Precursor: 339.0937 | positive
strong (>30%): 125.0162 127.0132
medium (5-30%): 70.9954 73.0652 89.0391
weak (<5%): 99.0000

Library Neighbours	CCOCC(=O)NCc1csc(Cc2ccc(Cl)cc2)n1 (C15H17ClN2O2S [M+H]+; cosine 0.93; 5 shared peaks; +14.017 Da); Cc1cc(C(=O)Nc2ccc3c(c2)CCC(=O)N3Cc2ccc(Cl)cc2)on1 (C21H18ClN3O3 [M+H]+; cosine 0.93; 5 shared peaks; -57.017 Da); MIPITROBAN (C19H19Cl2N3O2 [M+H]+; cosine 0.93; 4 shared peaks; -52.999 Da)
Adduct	[M+H]+
Candidate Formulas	C16H19ClN2O2S (+2.5 ppm), C12H18O11 (+4.5 ppm), C14H18ClF3N2S (+9.7 ppm); 103 CHNOPSFCl formulas within 10 ppm
Formula	C16H19ClN2O2S
Groups	amide, methoxy, benzene ring, thiazole, aryl chloride
Smiles	CCC(OC)C(=O)NCc1csc(Cc2ccc(Cl)cc2)n1
Instrument	Bruker timsTOF Pro 2
Collision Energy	60 eV
Ccs	175.6
